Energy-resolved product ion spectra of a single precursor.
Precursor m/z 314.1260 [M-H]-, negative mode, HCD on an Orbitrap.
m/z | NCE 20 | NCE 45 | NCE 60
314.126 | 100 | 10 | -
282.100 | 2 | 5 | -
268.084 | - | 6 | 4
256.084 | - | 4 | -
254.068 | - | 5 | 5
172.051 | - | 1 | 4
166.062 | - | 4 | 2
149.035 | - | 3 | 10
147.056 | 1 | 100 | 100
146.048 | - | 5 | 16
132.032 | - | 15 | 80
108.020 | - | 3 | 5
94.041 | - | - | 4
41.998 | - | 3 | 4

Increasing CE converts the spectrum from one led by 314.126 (C15H16N5O3-) to one led by 147.056 (C8H7N2O-).
formula	C15H17N5O3
smiles	O(C)CCn1ccc(NC(=O)c2ccc3c(c2)[nH]c(=O)n3C)n1
name	N-[1-(2-methoxyethyl)-1H-pyrazol-3-yl]-1-methyl-2-oxo-2,3-dihydro-1H-1,3-benzodiazole-5-carboxamide
